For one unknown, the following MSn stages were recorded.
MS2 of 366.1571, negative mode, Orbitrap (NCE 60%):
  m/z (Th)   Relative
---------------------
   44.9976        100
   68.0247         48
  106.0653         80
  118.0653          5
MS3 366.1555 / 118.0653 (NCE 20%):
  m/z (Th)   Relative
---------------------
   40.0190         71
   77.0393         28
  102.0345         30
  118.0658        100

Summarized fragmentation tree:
C19H20N5O3-, minus C11H12N4O3 gives C8H8N-
ADDUCT: [M+HCOO]-
FORMULA: C18H19N5O
SMILES: Cc1cccc(NC(=O)NC(Cn2nccn2)c2ccccc2)c1
